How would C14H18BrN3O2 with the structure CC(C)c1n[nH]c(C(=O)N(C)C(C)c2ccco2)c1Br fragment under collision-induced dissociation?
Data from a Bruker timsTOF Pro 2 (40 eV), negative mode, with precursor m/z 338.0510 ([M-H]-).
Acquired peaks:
m/z  Relative
78.9196  0.515
107.0616  0.023
117.9292  0.304
186.9874  1.000
244.0093  0.326
CCS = 173.4
